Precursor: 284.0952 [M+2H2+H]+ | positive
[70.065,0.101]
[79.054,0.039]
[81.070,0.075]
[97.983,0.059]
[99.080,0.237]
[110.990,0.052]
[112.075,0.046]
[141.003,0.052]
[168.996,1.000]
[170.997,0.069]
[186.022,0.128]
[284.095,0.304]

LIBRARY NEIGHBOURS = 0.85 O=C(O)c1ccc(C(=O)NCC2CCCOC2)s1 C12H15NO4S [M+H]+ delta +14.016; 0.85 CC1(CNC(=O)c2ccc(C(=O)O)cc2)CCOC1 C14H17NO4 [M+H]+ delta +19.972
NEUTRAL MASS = 279.0565
CANDIDATE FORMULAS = C7H12F3NO7 (+0.1 ppm), C13H13NO4S (+0.3 ppm), C8H8F3N5O3 (-4.7 ppm); 35 CHNOPSFCl formulas within 10 ppm
FORMULA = C13H13NO4S
FRAGMENTS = 186.022 C7H8NO3S+; 168.996 C7H5O3S+; 70.065 C4H8N+
SMILES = COC(=O)c1ccc(C(=O)NC(C)c2ccco2)s1
NAME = methyl 5-{[1-(furan-2-yl)ethyl]carbamoyl}thiophene-2-carboxylate
INSTRUMENT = Bruker timsTOF Pro 2
COLLISION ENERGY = 20/40/60 eV combined
CCS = 163.9
